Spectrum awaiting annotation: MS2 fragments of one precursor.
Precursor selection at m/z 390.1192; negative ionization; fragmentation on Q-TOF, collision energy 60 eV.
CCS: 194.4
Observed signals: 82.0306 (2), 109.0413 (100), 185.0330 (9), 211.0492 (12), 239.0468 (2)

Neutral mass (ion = [M-H]-): 390.1192 + 1.0073 = 391.1265 Da.
Elemental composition C18H16F3N5O2 (+2.2 ppm, RDBE 12), picked from 128 formulas within 10 ppm.
MS2 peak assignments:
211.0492 C10H6F3N2-, loss of C8H9N3O2
109.0413 C5H5N2O-, loss of C13H10F3N3O
Putative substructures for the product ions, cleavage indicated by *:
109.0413 *Nc1ncccc1O
Candidate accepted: Cc1nn(-c2ccc(C(F)(F)F)cn2)c(C)c1CC(=O)Nc1ncccc1O, C18H16F3N5O2.
